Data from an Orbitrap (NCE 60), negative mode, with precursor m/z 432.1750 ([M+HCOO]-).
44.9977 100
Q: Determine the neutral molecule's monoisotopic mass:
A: 387.1770
Q: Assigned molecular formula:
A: C18H24F3N3O3
Q: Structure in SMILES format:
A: O=C(NC1CCN(C(=O)c2ccco2)CC1)C1CCCN(CC(F)(F)F)C1
